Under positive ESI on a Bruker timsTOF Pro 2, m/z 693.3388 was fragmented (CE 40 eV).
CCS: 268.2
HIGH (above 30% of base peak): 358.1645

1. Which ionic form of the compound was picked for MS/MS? [2M+Na]+
2. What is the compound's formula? C19H21N5O
